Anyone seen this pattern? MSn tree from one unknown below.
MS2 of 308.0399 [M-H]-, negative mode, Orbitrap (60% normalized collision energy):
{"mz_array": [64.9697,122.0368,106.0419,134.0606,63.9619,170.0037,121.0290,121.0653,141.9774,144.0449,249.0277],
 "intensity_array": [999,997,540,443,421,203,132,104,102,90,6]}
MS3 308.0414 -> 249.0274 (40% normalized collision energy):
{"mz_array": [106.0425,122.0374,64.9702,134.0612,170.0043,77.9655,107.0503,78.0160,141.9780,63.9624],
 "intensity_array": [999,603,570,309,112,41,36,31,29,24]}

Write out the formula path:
C11H12F2NO5S- -(C2H3O2)-> C9H9F2NO3S-
{"formula": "C11H13F2NO5S", "smiles": "COc1ccc(S(=O)(=O)NCC(F)F)c(CC(=O)O)c1"}
